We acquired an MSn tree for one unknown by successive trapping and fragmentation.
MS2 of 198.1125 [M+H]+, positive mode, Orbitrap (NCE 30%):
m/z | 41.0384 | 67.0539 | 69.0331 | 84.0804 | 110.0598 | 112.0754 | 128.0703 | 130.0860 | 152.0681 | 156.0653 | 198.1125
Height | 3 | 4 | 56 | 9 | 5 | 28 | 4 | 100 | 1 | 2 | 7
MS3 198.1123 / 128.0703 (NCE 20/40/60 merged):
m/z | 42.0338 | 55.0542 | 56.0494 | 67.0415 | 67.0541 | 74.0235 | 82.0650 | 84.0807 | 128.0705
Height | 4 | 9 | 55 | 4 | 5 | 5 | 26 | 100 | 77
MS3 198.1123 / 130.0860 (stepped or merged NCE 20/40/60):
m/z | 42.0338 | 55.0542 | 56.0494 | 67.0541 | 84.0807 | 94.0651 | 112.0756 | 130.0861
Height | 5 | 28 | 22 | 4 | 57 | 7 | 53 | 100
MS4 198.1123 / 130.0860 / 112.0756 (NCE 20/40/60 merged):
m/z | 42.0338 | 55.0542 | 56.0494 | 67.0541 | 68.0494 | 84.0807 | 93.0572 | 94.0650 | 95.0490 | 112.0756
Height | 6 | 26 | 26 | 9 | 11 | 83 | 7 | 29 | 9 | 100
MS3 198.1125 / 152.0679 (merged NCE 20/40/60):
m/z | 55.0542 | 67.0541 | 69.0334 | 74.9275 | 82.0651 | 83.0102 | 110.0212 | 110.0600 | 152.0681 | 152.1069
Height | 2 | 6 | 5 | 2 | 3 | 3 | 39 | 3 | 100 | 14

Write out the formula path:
C10H16NO3+, minus C4H6O gives C6H10NO2+
C10H16NO3+, minus C4H4O gives C6H12NO2+, minus H2O gives C6H10NO+
Provide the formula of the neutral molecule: C10H15NO3
Best-matching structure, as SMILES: O=C(O)C1CCN(C(=O)C2CC2)CC1
